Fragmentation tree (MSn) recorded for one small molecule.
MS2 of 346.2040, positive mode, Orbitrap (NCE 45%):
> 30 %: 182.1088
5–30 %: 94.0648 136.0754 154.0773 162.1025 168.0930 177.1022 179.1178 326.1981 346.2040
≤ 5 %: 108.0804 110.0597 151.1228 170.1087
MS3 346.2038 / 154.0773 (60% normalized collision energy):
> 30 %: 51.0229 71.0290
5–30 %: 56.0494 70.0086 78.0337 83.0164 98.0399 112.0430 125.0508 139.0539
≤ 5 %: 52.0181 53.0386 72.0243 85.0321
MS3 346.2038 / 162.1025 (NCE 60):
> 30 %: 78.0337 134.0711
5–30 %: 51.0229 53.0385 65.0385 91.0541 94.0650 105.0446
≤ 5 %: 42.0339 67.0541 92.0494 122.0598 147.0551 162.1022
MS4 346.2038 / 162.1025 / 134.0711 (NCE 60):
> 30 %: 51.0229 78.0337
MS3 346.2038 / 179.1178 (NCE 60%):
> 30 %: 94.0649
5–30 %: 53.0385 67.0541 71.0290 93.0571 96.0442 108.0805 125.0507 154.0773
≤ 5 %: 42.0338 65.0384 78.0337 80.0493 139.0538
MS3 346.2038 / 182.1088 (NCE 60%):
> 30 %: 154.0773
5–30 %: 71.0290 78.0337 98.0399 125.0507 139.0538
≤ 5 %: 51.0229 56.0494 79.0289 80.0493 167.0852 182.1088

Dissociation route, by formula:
C18H25FN5O+, minus C11H16N2O gives C7H9FN3+
C18H25FN5O+, minus C9H13FN2O gives C9H12N3+, minus C2H4 gives C7H8N3+
C18H25FN5O+, minus C8H10FN3 gives C10H15N2O+
C18H25FN5O+, minus C9H12N2O gives C9H13FN3+
Question: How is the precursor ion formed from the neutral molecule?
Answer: [M+H]+
Question: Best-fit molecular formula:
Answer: C18H24FN5O
Question: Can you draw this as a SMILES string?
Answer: CCc1ncnc(N2CCCN(Cc3ccn(C)c(=O)c3)CC2)c1F
